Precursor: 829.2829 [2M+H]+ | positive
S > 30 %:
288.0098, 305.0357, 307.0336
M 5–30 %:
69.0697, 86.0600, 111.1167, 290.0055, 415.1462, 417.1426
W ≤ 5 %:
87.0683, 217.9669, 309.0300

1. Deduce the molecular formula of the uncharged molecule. C19H27ClN2O4S
2. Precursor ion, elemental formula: C38H55Cl2N4O8S2+
3. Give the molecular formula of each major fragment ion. 305.0357 C11H14ClN2O4S+, 288.0098 C11H11ClNO4S+, 217.9669 C7H5ClNO3S+, 111.1167 C8H15+, 86.0600 C4H8NO+, 69.0697 C5H9+
4. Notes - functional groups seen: amide; sulfonamide; benzene ring; morpholine; aryl chloride; long alkyl chain
5. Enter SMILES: O=C(NC1CCCCCCC1)c1cc(S(=O)(=O)N2CCOCC2)ccc1Cl
6. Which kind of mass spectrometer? Bruker timsTOF Pro 2
7. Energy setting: 60 eV
8. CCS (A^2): 285.8
